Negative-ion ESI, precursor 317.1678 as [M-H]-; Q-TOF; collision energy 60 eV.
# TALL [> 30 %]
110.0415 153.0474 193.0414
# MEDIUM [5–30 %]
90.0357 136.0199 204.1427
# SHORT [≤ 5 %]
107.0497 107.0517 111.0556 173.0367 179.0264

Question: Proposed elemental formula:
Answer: C18H23FN2O2
Question: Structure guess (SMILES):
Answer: NC(=O)c1cc(NC(=O)CC(C2CCC2)C2CCC2)ccc1F
